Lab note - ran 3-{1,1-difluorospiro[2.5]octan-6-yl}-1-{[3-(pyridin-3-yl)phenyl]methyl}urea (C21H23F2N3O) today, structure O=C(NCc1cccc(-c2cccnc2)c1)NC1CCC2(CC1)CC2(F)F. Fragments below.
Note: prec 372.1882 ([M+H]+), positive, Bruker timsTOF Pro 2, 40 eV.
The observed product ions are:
- +++ [30-100%]: 211.087 [C13H11N2O+]
- ++ [5-30%]: 95.086 [C7H11+],97.045 [C6H6F+],105.070,125.077 [C8H10F+],168.081 [C12H10N+],185.108 [C12H13N2+],228.114 [C13H14N3O+]
- + [0-5%]: 79.055 [C6H7+],122.097,156.081 [C11H10N+],322.192 [C20H24N3O+]
